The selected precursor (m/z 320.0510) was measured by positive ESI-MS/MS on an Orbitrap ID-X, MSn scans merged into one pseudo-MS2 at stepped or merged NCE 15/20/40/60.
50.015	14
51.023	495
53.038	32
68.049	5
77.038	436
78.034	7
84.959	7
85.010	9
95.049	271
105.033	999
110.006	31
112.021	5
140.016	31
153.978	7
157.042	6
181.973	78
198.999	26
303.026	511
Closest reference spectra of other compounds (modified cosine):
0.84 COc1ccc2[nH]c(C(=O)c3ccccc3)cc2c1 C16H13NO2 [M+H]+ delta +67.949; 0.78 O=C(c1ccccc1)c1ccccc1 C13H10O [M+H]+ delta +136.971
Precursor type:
[M+H]+
Candidate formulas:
C11H11F2N3O4S (-0.3 ppm), C14H7F6NO (+1.7 ppm), C14H13N3O2S2 (-3.7 ppm); 33 CHNOPSFCl formulas within 5 ppm
Write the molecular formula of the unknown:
C14H13N3O2S2
Q: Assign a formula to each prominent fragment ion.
303.026 C14H11N2O2S2+; 105.033 C7H5O+; 77.038 C6H5+
Annotated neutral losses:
H3N (ammonia) to 303.026
Characteristic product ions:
105.033 = benzoyl, 77.038 = phenyl
Top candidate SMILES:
Cc1cc(C(N)=O)c(NC(=S)NC(=O)c2ccccc2)s1
